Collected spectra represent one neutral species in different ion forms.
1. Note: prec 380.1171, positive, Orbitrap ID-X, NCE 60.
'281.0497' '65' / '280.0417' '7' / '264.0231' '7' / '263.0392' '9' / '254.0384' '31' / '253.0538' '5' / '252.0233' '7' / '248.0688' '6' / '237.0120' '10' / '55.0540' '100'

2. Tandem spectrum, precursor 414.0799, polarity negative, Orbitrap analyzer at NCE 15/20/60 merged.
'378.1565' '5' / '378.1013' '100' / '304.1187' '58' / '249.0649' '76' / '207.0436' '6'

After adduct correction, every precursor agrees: 379.1098 from 380.1171 as [M+H]+, 379.1105 from 414.0799 as [M+Cl]-.
Give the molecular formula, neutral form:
C19H17N5O2S
Major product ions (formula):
from the [M+Cl]- precursor, 378.1013 C19H16N5O2S-
Identify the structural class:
Phenylpyridines
Elucidated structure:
N#Cc1c(N)nc(SCC(N)=O)c(C#N)c1-c1ccc(OCC2CC2)cc1
Give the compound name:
BAY 60-6583
